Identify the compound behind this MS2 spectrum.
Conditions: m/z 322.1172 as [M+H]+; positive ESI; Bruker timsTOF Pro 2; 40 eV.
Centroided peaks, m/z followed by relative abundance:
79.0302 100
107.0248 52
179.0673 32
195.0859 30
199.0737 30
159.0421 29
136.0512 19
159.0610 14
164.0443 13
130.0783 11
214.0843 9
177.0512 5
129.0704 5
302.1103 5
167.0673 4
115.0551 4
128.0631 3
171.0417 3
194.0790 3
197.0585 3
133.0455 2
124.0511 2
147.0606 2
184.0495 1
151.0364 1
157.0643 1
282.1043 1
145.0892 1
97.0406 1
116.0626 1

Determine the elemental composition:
C16H14F3N3O
SMILES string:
O=C(c1cnccn1)N1CCC(c2cccc(C(F)(F)F)c2)C1
